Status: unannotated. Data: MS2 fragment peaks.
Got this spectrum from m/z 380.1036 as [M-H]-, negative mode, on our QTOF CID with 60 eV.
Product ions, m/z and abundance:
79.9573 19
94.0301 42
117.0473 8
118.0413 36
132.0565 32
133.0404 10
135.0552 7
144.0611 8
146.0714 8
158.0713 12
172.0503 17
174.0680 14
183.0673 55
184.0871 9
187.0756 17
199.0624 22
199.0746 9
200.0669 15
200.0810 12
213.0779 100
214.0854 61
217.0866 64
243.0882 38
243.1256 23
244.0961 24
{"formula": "C15H19N5O5S", "smiles": "Cn1cc(S(=O)(=O)Nc2cccnc2N2CCOCC2)c(=O)n(C)c1=O"}
